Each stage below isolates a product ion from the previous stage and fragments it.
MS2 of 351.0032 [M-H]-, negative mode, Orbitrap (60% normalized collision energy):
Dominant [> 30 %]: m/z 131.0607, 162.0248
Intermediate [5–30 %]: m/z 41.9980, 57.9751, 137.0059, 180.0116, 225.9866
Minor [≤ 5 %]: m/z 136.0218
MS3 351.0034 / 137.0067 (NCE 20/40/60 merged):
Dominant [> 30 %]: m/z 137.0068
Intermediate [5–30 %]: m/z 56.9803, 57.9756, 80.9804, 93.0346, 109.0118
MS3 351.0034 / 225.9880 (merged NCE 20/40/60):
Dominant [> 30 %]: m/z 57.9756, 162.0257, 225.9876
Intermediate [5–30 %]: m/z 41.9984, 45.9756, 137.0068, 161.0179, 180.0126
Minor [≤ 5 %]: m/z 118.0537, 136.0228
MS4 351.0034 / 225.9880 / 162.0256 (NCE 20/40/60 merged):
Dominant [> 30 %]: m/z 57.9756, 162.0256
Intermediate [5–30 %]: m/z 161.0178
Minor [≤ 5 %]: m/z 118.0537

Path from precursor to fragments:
C15H12ClN2O2S2-, minus C8H7ClN2OS gives C7H5OS-
C15H12ClN2O2S2-, minus C7H6Cl gives C8H6N2O2S2-, minus O2S gives C8H6N2S-
{"formula": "C15H13ClN2O2S2", "smiles": "Cc1ccc2c(c1)NC(SCc1ccccc1Cl)=NS2(=O)=O"}
